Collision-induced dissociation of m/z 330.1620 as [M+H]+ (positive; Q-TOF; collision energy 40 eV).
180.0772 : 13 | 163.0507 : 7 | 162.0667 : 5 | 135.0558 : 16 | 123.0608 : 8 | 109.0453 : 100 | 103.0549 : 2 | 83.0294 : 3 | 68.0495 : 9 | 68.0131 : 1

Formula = C18H20FN3O2
Smiles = CC(C)(CNC(=O)c1cc(=O)[nH]c(C2CC2)n1)c1ccccc1F
Name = 2-cyclopropyl-N-[2-(2-fluorophenyl)-2-methylpropyl]-6-oxo-1,6-dihydropyrimidine-4-carboxamide
